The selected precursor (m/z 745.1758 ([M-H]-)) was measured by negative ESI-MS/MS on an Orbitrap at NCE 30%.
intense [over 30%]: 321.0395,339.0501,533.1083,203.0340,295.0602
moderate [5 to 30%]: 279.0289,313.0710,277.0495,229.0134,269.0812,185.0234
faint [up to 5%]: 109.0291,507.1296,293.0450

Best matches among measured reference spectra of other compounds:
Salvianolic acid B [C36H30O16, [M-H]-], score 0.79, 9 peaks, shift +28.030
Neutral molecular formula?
C38H34O16
RDB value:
22
Likely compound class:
Phenylpropanoids and polyketides > 2-arylbenzofuran flavonoids
Biosynthetic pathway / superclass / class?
Shikimates and Phenylpropanoids > Lignans > Neolignans
Predicted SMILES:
COC(=O)C(Cc1ccc(O)c(O)c1)OC(=O)C=Cc1ccc(O)c2c1C(C(=O)OC(Cc1ccc(O)c(O)c1)C(=O)OC)C(c1ccc(O)c(O)c1)O2
State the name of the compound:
Dimethyl lithospermate B
